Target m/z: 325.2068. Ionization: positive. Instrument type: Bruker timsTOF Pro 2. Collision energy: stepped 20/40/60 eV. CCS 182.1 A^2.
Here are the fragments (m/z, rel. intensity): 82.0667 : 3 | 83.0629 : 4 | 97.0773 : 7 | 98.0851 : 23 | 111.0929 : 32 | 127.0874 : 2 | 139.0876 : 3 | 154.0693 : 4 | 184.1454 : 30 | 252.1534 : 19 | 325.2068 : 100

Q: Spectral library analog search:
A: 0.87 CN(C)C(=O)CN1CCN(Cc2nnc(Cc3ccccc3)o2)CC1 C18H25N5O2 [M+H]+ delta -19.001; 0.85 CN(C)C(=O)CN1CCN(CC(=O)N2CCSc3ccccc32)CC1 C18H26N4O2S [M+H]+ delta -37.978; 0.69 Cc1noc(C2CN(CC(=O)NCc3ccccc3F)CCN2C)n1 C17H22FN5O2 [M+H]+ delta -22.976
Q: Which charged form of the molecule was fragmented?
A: [M+H]+
Q: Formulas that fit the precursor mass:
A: C11H23F3N8 (-0.8 ppm), C16H28N4OS (+3.5 ppm), C15H30ClFN2O2 (+4.7 ppm), C18H29ClN2O (+8.3 ppm), C15H27F3N2O2 (-9.1 ppm); 21 CHNOPSFCl formulas within 10 ppm
Q: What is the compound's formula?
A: C16H28N4OS
Q: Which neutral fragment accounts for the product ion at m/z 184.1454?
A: C7H11NS
Q: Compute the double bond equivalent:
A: 5
Q: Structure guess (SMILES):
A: CN(C)C(=O)CN1CCN(Cc2nc(C(C)(C)C)cs2)CC1
Q: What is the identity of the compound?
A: 2-{4-[(4-tert-butyl-1,3-thiazol-2-yl)methyl]piperazin-1-yl}-N,N-dimethylacetamide
